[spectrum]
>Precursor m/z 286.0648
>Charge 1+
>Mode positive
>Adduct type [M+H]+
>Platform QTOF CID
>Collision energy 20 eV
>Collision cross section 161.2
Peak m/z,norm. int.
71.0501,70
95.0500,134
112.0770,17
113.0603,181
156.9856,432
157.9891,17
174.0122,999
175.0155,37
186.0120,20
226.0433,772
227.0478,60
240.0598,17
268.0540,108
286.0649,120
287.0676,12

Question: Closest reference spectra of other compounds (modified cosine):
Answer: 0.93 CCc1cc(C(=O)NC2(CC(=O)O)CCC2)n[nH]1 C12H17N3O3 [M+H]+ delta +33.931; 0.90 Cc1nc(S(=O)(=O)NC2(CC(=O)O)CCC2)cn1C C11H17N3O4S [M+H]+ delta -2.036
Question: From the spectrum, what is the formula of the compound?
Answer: C13H13ClFNO3
Question: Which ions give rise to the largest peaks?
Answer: 268.0540 C13H12ClFNO2+; 226.0433 C11H10ClFNO+; 174.0122 C7H6ClFNO+; 156.9856 C7H3ClFO+; 113.0603 C6H9O2+; 71.0501 C4H7O+
Question: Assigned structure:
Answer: O=C(O)CC(NC(=O)c1cc(Cl)ccc1F)C1CC1
